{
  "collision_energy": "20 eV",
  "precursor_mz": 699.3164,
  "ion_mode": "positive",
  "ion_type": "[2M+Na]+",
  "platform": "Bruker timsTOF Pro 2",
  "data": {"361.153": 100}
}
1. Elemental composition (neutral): C20H22N2O3
